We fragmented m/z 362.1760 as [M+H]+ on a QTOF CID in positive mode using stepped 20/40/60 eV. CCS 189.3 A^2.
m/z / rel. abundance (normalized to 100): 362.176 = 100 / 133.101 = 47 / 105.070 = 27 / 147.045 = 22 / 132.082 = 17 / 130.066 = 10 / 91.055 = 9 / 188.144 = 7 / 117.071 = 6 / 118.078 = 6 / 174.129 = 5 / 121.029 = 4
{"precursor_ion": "C23H24NO3+", "fragments": "147.045 C9H7O2+, 133.101 C10H13+, 105.070 C8H9+", "diagnostic_ions": "91.055 = benzyl/tropylium", "formula": "C23H23NO3", "groups": "amide; benzene ring", "name": "N-cyclopropyl-4-oxo-N-{[4-(propan-2-yl)phenyl]methyl}-4H-chromene-2-carboxamide", "smiles": "CC(C)c1ccc(CN(C(=O)c2cc(=O)c3ccccc3o2)C2CC2)cc1"}
